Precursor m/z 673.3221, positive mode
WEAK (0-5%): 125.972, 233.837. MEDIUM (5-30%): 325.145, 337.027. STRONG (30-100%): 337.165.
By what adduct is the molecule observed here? [2M+H]+. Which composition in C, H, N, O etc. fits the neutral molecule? C19H20N4O2. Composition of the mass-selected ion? C38H41N8O4+. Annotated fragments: 337.165 C19H21N4O2+. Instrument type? Bruker timsTOF Pro 2. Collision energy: 20 eV. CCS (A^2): 237.9.
